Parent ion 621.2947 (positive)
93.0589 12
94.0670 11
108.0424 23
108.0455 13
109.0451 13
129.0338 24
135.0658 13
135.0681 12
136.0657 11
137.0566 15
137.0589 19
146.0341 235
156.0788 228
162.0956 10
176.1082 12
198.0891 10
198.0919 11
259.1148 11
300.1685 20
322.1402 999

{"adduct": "[2M+Na]+", "neutral_mass": "299.1521", "formula": "C18H21NO3", "precursor_ion": "C36H42N2NaO6+", "fragments": "322.1402 C18H21NNaO3+; 156.0788 C9H11NNa+; 146.0341 C7H7NaO2+", "smiles": "COc1ccc(OCC(=O)N(c2ccccc2)C(C)C)cc1", "instrument": "Bruker timsTOF Pro 2", "collision_energy": "60 eV", "ccs": "256.9"}
